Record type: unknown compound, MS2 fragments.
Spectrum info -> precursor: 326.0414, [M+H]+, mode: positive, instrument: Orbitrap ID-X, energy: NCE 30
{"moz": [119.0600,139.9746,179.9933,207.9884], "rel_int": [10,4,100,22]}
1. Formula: C16H11N3OS2
2. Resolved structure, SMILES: c1ccc(-c2noc(Cc3nc(-c4cccs4)cs3)n2)cc1
